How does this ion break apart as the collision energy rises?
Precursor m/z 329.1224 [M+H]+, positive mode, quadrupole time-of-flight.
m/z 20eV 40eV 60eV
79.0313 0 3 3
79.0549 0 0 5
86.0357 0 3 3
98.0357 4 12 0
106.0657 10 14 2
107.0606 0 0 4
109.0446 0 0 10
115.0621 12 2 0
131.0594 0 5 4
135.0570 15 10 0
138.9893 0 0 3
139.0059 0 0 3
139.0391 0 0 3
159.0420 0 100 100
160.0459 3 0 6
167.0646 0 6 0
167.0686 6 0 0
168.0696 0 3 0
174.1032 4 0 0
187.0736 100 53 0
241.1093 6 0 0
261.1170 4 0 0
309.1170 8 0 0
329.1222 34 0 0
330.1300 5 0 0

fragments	187.0736 C10H10F3+, 115.0621 C3H7N4O+
formula	C14H15F3N4O2
smiles	CC(C)(C(=O)NCc1n[nH]c(=O)[nH]1)c1cccc(C(F)(F)F)c1
